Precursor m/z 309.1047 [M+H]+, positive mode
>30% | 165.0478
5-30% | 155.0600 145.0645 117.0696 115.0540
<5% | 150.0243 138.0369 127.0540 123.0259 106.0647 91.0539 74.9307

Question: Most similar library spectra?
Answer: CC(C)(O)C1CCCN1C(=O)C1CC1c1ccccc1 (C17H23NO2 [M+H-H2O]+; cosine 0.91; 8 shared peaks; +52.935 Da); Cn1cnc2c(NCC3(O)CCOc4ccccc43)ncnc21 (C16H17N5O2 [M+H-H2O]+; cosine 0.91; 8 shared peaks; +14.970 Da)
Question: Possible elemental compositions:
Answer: C9H16N4O8 (+2.0 ppm), C18H16N2OS (-3.0 ppm), C12H21ClF4S (-4.7 ppm); 30 CHNOPSFCl formulas within 5 ppm
Question: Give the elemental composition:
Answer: C18H16N2OS
Question: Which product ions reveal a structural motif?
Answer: 91.0539 = benzyl/tropylium
Question: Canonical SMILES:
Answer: n1c(NC(=O)C2CC2c2ccccc2)sc2cc(C)ccc12
Question: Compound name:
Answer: N-(6-Methyl-1,3-benzothiazol-2-yl)-2-phenylcyclopropanecarboxamide
Question: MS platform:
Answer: Orbitrap ID-X
Question: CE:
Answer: NCE 60
